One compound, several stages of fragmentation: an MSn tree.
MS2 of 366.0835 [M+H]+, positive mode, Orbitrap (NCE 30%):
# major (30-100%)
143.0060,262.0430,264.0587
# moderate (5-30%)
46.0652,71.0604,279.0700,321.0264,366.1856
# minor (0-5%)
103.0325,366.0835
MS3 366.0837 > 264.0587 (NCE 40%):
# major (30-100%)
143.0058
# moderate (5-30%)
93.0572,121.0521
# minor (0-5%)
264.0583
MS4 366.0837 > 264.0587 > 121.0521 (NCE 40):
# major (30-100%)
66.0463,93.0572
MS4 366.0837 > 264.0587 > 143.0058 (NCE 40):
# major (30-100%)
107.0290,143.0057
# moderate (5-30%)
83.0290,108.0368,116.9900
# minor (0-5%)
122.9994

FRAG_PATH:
C17H18ClFN3OS+ -(C3H6N2S)-> C14H12ClFNO+ -(C7H5ClF)-> C7H7NO+
C17H18ClFN3OS+ -(C3H6N2S)-> C14H12ClFNO+ -(C7H7NO)-> C7H5ClF+
1. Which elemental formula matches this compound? C17H17ClFN3OS
2. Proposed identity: 3-[(2-chloro-6-fluorobenzyl)oxy]benzaldehyde N-ethylthiosemicarbazone
3. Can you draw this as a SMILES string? CCNC(=S)NN=Cc1cccc(OCc2c(F)cccc2Cl)c1
